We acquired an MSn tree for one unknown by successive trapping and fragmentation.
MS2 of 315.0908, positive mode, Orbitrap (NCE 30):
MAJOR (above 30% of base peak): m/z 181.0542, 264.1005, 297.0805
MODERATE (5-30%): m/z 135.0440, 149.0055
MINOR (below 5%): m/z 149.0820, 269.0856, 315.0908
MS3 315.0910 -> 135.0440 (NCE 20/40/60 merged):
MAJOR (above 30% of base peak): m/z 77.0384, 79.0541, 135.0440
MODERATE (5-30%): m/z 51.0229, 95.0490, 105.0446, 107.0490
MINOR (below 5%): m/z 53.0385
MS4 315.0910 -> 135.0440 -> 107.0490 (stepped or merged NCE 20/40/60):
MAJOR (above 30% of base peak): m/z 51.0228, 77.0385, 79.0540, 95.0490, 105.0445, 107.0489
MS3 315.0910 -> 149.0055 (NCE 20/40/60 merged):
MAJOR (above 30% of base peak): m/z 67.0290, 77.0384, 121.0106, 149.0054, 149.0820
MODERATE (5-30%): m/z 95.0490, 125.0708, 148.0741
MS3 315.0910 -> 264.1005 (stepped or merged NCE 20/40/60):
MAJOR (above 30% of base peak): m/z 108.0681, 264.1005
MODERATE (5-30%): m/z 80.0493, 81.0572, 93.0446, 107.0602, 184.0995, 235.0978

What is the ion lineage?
C15H15N4O2S+ -(C7H8N4S)-> C8H7O2+ -(CO)-> C7H7O+
C15H15N4O2S+ -(C7H10N4O)-> C8H5OS+
Q: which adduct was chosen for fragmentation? [M+H]+. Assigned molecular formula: C15H14N4O2S. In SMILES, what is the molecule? Cc1cc(C)n2nc(SCc3ccccc3C(=O)O)nc2n1.
